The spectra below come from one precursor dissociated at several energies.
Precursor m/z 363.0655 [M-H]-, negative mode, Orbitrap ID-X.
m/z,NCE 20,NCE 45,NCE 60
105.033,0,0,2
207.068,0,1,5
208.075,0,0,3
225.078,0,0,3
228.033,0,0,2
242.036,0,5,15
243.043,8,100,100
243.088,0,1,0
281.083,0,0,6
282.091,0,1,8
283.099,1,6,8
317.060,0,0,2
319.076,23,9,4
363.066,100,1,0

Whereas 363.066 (C19H12ClN4O2-) is the most intense fragment under gentle conditions, 243.043 (C12H8ClN4-) prevails under harsh ones.
Composition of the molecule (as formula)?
C19H13ClN4O2
Write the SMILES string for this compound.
O=C(O)c1cccc(Nc2c(-c3cccc(Cl)c3)nc3cnccn23)c1
